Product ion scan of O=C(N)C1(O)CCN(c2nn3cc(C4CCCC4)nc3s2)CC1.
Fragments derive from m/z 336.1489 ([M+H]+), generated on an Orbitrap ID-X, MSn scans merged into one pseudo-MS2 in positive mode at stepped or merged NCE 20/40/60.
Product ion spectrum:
strong (>30%): 71.9902 99.0011 101.0167 167.0637 223.0648 [C9H11N4OS+] 291.1275 [C14H19N4OS+] 336.1485 [C15H22N5O2S+]
medium (5-30%): 44.9794
